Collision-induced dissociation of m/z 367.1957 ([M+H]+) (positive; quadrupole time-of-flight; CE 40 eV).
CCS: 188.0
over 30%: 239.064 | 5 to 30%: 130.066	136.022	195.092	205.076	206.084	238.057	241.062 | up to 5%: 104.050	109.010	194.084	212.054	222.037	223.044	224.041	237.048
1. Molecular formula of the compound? C21H26N4S
2. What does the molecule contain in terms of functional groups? secondary amine, tertiary amine, benzene ring, piperidine, thiophene, pyrazole
3. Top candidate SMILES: CCN1CCC(NCc2cn(-c3ccccc3)nc2-c2cccs2)CC1
